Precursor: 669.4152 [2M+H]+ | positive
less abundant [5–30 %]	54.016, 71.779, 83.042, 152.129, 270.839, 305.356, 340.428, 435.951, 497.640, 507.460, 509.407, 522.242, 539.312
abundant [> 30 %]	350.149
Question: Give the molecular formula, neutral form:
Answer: C19H27FN2O2
Question: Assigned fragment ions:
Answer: 152.129 C9H16N2+
Question: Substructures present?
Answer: alcohol; urea; benzene ring; aryl fluoride
Question: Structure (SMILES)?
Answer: O=C(NCCC1CCCCC1O)NC1CC(c2ccccc2F)C1
Question: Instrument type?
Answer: Bruker timsTOF Pro 2
Question: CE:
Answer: 40 eV
Question: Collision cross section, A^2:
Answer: 267.1
